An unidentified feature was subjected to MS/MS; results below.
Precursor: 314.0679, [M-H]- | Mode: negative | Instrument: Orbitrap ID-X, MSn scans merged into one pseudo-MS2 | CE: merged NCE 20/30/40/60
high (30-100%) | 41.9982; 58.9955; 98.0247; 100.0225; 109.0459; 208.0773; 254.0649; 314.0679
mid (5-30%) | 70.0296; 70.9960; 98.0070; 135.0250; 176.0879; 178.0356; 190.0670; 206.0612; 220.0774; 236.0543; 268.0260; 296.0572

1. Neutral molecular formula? C14H18FNO2S2
2. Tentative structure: c1(F)ccc(CC(=O)NCC2(O)CSCCSC2)cc1
